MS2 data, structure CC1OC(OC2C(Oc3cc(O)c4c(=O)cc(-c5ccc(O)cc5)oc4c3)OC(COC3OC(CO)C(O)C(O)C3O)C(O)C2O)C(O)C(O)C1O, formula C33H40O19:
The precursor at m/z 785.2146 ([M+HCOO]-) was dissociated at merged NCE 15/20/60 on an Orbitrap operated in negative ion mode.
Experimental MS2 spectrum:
msms:
- mz: 269.0455
  abundance: 100
  assignment: "C15H9O5-"
- mz: 268.0376
  abundance: 5
  assignment: "C15H8O5-"
- mz: 739.2080
  abundance: 3
  assignment: "C33H39O19-"
